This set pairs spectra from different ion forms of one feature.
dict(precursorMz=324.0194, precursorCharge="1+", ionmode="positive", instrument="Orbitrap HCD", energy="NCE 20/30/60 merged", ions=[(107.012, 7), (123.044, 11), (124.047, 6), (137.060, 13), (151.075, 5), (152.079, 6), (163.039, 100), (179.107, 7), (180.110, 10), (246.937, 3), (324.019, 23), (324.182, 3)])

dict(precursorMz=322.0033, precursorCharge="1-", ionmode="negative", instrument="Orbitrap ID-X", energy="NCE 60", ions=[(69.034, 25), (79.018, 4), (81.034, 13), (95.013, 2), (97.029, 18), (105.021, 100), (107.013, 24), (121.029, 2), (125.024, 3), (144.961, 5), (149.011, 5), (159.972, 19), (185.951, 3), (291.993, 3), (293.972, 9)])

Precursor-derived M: 323.0121 from 324.0194 as [M+H]+; 323.0106 from 322.0033 as [M-H]-.
Formula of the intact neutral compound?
C15H11Cl2NO3
Which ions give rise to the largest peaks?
from the [M+H]+ precursor, 163.039 C9H7O3+; 137.060 C8H9O2+; 123.044 C7H7O2+; 107.012 C6H3O2+
Proper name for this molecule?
N-(3,5-dichlorophenyl)-2,3-dihydro-1,4-benzodioxine-6-carboxamide
Structure, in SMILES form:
O=C(Nc1cc(Cl)cc(Cl)c1)c1ccc2c(c1)OCCO2
